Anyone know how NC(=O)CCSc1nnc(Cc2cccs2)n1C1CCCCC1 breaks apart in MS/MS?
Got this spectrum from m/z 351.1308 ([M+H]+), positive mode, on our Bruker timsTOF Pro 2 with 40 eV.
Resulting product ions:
MZ:280.094, intensity:26
MZ:252.026, intensity:80
MZ:200.012, intensity:96
MZ:198.016, intensity:999
MZ:114.013, intensity:119
MZ:83.086, intensity:36
